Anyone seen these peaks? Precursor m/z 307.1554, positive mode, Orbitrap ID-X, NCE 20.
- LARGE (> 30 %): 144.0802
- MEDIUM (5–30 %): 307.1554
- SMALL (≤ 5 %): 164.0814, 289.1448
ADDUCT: [M+H]+
CANDIDATE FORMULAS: C18H18N4O (+0.2 ppm), C10H20ClFN8 (-0.7 ppm), C14H23FO6 (+0.8 ppm), C10H22N6O3S (+2.3 ppm), C7H21ClF2N8O (-4.5 ppm); 13 CHNOPSFCl formulas within 5 ppm
FORMULA: C18H18N4O
PRECURSOR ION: C18H19N4O+
FRAGMENTS: 289.1448 C18H17N4+, 164.0814 C8H10N3O+, 144.0802 C10H10N+
SMILES: O=C(NCCc1c[nH]c2ccccc12)c1cc(C2CC2)ncn1
